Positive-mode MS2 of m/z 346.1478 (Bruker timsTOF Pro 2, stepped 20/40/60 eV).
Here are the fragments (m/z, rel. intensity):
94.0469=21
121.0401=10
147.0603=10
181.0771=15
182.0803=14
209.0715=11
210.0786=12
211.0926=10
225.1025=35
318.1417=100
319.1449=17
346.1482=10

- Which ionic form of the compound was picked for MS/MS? [M+H]+
- exact_mass_neutral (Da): 345.1401
- Formula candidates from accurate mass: C12H29ClN3O2PS (-0.4 ppm), C17H17F2N5O (+1.2 ppm), C14H24ClN5OS (+4.4 ppm), C12H20FN7O2S (+6.4 ppm); 59 CHNOPSFCl formulas within 10 ppm
- Formula: C17H17F2N5O
- Formula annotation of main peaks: 211.0926 C12H13F2O+, 147.0603 C10H8F+, 94.0469 C3H6F2N+
- SMILES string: CN(C(=O)c1ccn2nnnc2c1)C(CCc1ccccc1)C(F)F
